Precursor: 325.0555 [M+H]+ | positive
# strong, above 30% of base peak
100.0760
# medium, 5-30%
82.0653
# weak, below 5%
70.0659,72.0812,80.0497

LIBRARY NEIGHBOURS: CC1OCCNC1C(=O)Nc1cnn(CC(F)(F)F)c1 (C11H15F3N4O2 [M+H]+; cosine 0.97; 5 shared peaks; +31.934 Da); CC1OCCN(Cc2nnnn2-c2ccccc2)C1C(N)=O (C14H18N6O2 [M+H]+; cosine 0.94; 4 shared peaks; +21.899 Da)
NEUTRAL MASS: 324.0473
FORMULA: C14H17BrN2O2
PRECURSOR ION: C14H18BrN2O2+
RDBE: 7
SMILES: CC1OCCNC1C(=O)N1CCc2cc(Br)ccc21
INSTRUMENT: Bruker timsTOF Pro 2
COLLISION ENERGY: 40 eV
CCS: 170.3
